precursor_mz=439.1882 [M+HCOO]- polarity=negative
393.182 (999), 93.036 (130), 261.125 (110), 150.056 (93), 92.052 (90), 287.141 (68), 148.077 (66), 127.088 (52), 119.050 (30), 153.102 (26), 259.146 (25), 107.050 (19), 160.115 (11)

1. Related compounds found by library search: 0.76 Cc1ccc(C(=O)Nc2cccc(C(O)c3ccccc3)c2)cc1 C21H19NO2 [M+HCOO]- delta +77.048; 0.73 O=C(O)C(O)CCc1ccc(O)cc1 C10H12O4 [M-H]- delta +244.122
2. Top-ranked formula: C23H26N2O4
3. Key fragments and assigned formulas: 393.182 C23H25N2O4-; 261.125 C14H17N2O3-; 93.036 C6H5O-
4. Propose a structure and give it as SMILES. C1Oc2ccccc2CC1NC(=O)C1CCN(C(=O)COc2ccccc2)CC1
5. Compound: N-(3,4-dihydro-2H-1-benzopyran-3-yl)-1-(2-phenoxyacetyl)piperidine-4-carboxamide
6. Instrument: Bruker timsTOF Pro 2
7. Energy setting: stepped 20/40/60 eV
8. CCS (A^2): 215.2
